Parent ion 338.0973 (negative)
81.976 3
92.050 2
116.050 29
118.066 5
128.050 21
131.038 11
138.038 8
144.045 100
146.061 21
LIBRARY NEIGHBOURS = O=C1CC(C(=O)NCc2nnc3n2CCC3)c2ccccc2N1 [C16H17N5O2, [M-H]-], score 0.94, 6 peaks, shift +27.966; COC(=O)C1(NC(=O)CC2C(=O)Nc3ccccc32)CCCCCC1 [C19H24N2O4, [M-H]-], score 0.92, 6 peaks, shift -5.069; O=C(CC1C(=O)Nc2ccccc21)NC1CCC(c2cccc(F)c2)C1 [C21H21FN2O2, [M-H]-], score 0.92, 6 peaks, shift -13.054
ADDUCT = [M-H]-
CANDIDATE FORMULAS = C10H19ClFN7OS (+0.4 ppm), C11H17N9S2 (-0.8 ppm), C18H17N3O2S (+1.3 ppm), C9H18ClN7O5 (-3.6 ppm); 71 CHNOPSFCl formulas within 10 ppm
FORMULA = C18H17N3O2S
PRECURSOR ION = C18H16N3O2S-
NAME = N-(3-cyano-4-ethyl-5-methylthiophen-2-yl)-2-oxo-1,2,3,4-tetrahydroquinoline-4-carboxamide
SMILES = CCc1c(C)sc(NC(=O)C2CC(=O)Nc3ccccc32)c1C#N
INSTRUMENT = Bruker timsTOF Pro 2
COLLISION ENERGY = 60 eV
CCS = 184.6
